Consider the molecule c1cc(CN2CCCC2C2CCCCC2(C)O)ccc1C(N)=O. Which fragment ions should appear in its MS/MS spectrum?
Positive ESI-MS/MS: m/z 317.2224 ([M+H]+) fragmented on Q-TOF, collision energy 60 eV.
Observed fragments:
77.039:5 79.055:4 106.066:100 134.061:21
Ion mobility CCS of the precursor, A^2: 180.1
